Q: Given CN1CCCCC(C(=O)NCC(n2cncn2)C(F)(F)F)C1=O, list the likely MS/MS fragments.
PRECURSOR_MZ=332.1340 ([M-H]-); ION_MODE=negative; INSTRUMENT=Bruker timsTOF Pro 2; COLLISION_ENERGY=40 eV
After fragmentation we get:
n	ProductMz	rel_int
1	151.0879	0.08
2	130.0224	1.00
3	126.0902	0.05
4	110.0167	0.03
5	110.0146	0.06
6	103.0119	0.17
7	83.0052	0.31
8	68.0245	0.06
